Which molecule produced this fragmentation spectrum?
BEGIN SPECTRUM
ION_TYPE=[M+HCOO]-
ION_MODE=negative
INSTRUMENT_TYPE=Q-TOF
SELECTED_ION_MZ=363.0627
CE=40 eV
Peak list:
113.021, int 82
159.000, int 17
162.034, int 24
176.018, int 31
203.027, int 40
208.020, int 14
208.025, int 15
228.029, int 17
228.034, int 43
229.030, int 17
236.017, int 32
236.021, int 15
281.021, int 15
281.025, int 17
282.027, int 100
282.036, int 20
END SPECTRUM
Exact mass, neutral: 318.0638. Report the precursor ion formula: C17H13F2N2O3S-. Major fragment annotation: 282.027 C15H7FN2OS-; 176.018 C9H6NOS-; 113.021 C6H3F2-. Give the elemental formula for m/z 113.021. C6H3F2-. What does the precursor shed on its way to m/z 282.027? C2H6FO2. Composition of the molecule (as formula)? C16H12F2N2OS. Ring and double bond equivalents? 11. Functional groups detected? amide; benzene ring; thiazole; aryl fluoride. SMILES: CC(NC(=O)c1ccc2ncsc2c1)c1cccc(F)c1F. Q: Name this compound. N-[1-(2,3-difluorophenyl)ethyl]-1,3-benzothiazole-6-carboxamide.
